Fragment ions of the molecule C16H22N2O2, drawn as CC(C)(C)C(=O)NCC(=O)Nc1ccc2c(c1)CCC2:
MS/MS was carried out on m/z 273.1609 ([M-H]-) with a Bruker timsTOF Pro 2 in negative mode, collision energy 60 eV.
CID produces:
large: m/z 130.0665 [C9H8N-]	132.0819 [C9H10N-]
medium: m/z 129.0587 [C9H7N-]
CCS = 177.9
